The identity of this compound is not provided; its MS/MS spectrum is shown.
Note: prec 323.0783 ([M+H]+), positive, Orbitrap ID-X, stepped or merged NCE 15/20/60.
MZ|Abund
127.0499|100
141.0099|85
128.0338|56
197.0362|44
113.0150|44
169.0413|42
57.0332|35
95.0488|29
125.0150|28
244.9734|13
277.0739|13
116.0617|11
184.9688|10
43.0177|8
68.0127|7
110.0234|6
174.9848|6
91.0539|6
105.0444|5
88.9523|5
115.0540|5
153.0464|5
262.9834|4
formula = C15H15ClN2O4
smiles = c1(C(CC)(NC(=O)c2ncoc2C)C(=O)O)ccc(Cl)cc1
